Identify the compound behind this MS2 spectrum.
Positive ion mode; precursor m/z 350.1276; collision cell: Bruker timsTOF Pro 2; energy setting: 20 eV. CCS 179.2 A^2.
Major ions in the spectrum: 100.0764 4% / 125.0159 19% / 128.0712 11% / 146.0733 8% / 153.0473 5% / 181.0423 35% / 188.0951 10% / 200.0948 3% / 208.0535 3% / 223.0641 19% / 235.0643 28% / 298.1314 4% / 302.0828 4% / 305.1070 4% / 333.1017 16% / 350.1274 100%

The [M+H]+ assignment implies a neutral mass of 350.1276 - 1.0073 = 349.1203 Da.
Elemental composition C17H20ClN3O3 (+2.9 ppm, RDBE 9), picked from 82 formulas within 10 ppm.
Explained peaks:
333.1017 C17H18ClN2O3+, loss of ammonia (H3N)
305.1070 C16H18ClN2O2+, loss of CH3NO
302.0828 C16H15ClN2O2+, loss of CH6NO
235.0643 C12H12ClN2O+, loss of C5H9NO2
223.0641 C11H12ClN2O+, loss of C6H9NO2
181.0423 C10H10ClO+, loss of C7H11N3O2
153.0473 C9H10Cl+, loss of C8H11N3O3
125.0159 C7H6Cl+, loss of C10H15N3O3; chlorobenzyl
100.0764 C5H10NO+, loss of C12H11ClN2O2
In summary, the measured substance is COc1ccc(Cl)cc1C1(c2noc(C3OCCC3CN)n2)CC1, of composition C17H20ClN3O3.
